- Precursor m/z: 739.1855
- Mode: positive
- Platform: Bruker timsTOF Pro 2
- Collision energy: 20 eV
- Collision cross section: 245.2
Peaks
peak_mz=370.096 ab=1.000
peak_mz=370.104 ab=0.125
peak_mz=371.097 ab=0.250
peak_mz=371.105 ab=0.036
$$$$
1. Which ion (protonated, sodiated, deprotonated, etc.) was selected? [2M+H]+
2. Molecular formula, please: C19H16ClN3O3
3. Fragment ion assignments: 370.096 C19H17ClN3O3+
4. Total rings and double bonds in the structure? 13
